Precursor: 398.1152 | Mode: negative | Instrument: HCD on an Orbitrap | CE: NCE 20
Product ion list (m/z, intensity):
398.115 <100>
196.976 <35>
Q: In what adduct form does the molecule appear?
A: [M-H]-
Q: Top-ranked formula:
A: C18H20F3N3O2S
Q: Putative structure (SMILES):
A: Cc1ccc2c(c1)C1CN(C)CCC1N2S(=O)(=O)c1c[nH]c(C(F)(F)F)c1
